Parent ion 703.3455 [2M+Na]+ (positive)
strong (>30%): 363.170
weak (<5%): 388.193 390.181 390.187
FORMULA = C20H24N2O3
INSTRUMENT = Bruker timsTOF Pro 2
COLLISION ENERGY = 20 eV
CCS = 270.1
